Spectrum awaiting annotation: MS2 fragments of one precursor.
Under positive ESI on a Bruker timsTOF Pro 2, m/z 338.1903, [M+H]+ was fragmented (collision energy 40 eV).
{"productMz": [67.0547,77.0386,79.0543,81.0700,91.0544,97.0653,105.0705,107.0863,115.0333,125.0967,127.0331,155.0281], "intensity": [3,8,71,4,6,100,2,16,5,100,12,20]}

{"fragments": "125.0967 C8H13O+; 97.0653 C6H9O+; 79.0543 C6H7+", "formula": "C17H27N3O2S", "smiles": "CCOC1CC(N(C)CC(=O)N(C)c2nccs2)C12CCCC2"}
